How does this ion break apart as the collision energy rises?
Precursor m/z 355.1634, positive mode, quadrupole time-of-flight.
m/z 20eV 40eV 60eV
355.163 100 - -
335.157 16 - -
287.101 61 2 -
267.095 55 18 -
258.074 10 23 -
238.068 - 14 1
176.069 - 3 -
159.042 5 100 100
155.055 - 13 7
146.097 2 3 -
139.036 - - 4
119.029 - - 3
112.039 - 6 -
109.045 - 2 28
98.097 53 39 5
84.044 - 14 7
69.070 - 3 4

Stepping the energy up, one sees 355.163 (C18H22F3N2O2+) lose its lead to 159.042 (C8H6F3+).
Which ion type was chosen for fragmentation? [M+H]+
Exercise: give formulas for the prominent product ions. 335.157 C18H21F2N2O2+; 287.101 C13H14F3N2O2+; 267.095 C13H13F2N2O2+; 258.074 C12H11F3NO2+; 238.068 C12H10F2NO2+; 159.042 C8H6F3+; 109.045 C7H6F+; 98.097 C6H12N+
Give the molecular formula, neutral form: C18H21F3N2O2
Please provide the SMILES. O=C(NCc1ccc(C(F)(F)F)cc1)C1CC(=O)N(C2CCCC2)C1
Identify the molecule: 1-cyclopentyl-5-oxo-N-{[4-(trifluoromethyl)phenyl]methyl}pyrrolidine-3-carboxamide
